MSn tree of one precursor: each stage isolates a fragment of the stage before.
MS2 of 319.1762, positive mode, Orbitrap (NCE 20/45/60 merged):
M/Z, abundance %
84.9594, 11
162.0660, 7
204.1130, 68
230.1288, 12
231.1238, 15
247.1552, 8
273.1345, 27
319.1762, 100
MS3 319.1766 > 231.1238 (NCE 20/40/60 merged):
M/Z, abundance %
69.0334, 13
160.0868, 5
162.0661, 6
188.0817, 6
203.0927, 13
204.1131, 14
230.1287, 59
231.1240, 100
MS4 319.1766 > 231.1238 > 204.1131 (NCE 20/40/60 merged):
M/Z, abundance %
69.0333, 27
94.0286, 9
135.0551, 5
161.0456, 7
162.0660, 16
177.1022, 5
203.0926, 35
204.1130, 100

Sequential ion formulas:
C16H23N4O3+ -(C4H8O2)-> C12H15N4O+ -(CHN)-> C11H14N3O+
1. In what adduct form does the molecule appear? [M+H]+
2. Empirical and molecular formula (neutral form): C16H22N4O3
3. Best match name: ethyl 4-(7-methyl-5-oxo-5,6,7,8-tetrahydroquinazolin-2-yl)piperazine-1-carboxylate
4. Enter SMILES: c1(N2CCN(C(=O)OCC)CC2)ncc2c(n1)CC(C)CC2=O
